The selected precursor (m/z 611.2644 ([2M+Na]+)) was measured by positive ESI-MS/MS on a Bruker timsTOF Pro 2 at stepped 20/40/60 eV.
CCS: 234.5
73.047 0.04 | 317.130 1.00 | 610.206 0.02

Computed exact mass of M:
294.1380
Empirical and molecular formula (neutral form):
C15H19FN2O3
Which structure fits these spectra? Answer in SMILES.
CC(=O)NCc1ccc(C(=O)N2CC(F)CC2CO)cc1
